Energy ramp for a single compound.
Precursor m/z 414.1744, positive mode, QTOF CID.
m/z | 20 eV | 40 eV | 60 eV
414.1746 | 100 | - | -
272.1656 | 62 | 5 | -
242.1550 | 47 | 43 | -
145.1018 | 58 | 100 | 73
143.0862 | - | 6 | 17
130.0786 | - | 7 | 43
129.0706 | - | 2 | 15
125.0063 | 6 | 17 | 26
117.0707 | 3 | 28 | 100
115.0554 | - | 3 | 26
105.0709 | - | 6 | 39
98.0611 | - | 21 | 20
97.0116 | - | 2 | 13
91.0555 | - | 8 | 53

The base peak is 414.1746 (C23H28NO4S+) when the collision energy is low and 117.0707 (C9H9+) when it is high.
Adduct: [M+H]+
Fragments: 272.1656 C17H22NO2+, 242.1550 C16H20NO+, 145.1018 C11H13+, 143.0862 C11H11+, 130.0786 C10H10+, 129.0706 C10H9+, 125.0063 C6H5OS+, 117.0707 C9H9+
Formula: C23H27NO4S
Smiles: CC1(c2ccccc2)CC(NC(=O)C2(S(=O)(=O)c3ccccc3)CCOCC2)C1
